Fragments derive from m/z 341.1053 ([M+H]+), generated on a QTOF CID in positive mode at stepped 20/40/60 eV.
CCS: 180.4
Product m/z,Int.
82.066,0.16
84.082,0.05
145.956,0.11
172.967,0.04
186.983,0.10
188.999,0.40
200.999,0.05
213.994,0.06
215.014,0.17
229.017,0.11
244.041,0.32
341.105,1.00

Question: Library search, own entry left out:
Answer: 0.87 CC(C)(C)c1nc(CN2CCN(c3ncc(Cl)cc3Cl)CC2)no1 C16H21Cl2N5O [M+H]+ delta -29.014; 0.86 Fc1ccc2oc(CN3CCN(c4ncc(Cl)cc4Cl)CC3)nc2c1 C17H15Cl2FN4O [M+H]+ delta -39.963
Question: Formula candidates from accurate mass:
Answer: C12H16F4N4OS (-0.2 ppm), C14H18Cl2N6 (+3.0 ppm), C8H20Cl2F2N6O2 (-3.7 ppm), C12H19F2N2O5P (-5.7 ppm); 88 CHNOPSFCl formulas within 10 ppm
Question: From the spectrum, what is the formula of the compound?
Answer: C14H18Cl2N6
Question: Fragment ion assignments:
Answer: 244.041 C10H12Cl2N3+; 229.017 C9H9Cl2N3+; 215.014 C9H9Cl2N2+; 213.994 C8H6Cl2N3+; 188.999 C7H7Cl2N2+; 186.983 C7H5Cl2N2+; 145.956 C5H2Cl2N+; 82.066 C5H8N+
Question: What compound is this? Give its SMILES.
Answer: Cn1cc(CCN2CCN(c3ncc(Cl)cc3Cl)CC2)nn1
